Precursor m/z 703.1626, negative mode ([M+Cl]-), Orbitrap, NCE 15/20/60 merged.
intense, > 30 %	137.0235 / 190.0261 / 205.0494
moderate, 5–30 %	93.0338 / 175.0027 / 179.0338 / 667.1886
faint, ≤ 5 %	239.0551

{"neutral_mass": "668.1952", "precursor_ion": "C30H36ClO17-", "fragments": "205.0494 C11H9O4-; 190.0261 C10H6O4-; 179.0338 C9H7O4-; 137.0235 C7H5O3-; 93.0338 C6H5O-", "diagnostic_ions": "179.0338 = caffeate", "formula": "C30H36O17", "rdbe": "13", "class": "Phenylpropanoids and polyketides / Cinnamic acids and derivatives", "np_class": "Shikimates and Phenylpropanoids / Phenylpropanoids (C6-C3)", "groups": "ester, phenol, alcohol, methoxy, glycoside, benzene ring", "smiles": "COc1cc(C=CC(=O)OC2C(O)C(CO)OC2(CO)OC2OC(COC(=O)c3ccc(O)cc3)C(O)C(O)C2O)cc(OC)c1O", "name": "Tenuifoliside B", "reported_from": "Polygala tenuifolia, Polygala sibirica, Polygala japonica"}
